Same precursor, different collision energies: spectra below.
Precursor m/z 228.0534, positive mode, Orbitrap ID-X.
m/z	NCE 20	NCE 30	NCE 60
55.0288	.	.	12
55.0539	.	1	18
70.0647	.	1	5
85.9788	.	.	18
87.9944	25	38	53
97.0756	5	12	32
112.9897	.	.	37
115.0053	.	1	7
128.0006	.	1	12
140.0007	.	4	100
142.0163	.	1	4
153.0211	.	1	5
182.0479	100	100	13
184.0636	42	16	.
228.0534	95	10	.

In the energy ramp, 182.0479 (C8H9ClN3+) starts as the base peak and 140.0007 (C5H3ClN3+) ends as it.
How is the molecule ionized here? [M+H]+
Interpreted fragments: 184.0636 C8H11ClN3+, 182.0479 C8H9ClN3+, 140.0007 C5H3ClN3+, 128.0006 C4H3ClN3+, 112.9897 C4H2ClN2+, 55.0539 C4H7+
State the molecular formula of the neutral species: C9H10ClN3O2
Translate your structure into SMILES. O=C(O)c1nc(N2CCCC2)ncc1Cl
